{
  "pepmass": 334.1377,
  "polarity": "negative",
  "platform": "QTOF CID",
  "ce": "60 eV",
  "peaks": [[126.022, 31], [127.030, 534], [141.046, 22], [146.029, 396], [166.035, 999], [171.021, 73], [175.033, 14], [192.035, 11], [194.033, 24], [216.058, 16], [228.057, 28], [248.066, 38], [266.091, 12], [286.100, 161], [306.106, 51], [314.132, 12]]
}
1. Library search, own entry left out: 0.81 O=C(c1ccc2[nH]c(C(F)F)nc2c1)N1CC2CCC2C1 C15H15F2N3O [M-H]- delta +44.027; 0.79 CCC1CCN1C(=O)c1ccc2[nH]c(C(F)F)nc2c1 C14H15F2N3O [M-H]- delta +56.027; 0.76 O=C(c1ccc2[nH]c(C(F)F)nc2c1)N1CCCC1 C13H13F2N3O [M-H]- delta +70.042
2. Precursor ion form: [M-H]-
3. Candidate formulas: C9H21ClF3N7O (+0.5 ppm), C19H23ClFNO (-0.7 ppm), C17H19F2N3O2 (+1.3 ppm), C10H16F3N9O (+5.9 ppm), C11H24ClF2N3O4 (+7.9 ppm); 45 CHNOPSFCl formulas within 10 ppm
4. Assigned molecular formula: C17H19F2N3O2
5. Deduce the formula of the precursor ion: C17H18F2N3O2-
6. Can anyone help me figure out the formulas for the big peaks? 306.106 C15H14F2N3O2-; 286.100 C15H13FN3O2-; 248.066 C12H8F2N3O-; 166.035 C8H4F2N2-; 146.029 C8H3FN2-; 127.030 C8H3N2-; 126.022 C8H2N2-
7. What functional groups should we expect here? amide; benzene ring; morpholine; imidazole
8. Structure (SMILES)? O=C(c1ccc2[nH]c(C(F)F)nc2c1)N1CCOCC1C1CCC1
9. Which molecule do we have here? 5-(3-cyclobutylmorpholine-4-carbonyl)-2-(difluoromethyl)-1H-1,3-benzodiazole
